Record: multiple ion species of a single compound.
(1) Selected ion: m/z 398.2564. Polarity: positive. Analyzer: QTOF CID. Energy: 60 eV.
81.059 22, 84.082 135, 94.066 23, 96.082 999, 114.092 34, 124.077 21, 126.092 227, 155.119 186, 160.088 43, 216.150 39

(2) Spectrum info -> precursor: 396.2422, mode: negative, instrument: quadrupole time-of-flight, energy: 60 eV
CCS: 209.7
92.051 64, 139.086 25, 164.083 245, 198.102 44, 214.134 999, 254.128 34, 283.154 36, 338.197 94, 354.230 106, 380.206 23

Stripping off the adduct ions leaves 397.2491 from 398.2564 as [M+H]+, 397.2495 from 396.2422 as [M-H]-.
Formula: C22H31N5O2
Fragments: from the [M+H]+ precursor, 160.088 C9H10N3+; 155.119 C8H15N2O+; 126.092 C7H12NO+; 96.082 C6H10N+; 84.082 C5H10N+
Smiles: CC(=O)NC1CCCN(CC(=O)Nc2cc(C(C)(C)C)nn2-c2ccccc2)C1
Name: N-(3-tert-butyl-1-phenyl-1H-pyrazol-5-yl)-2-(3-acetamidopiperidin-1-yl)acetamide
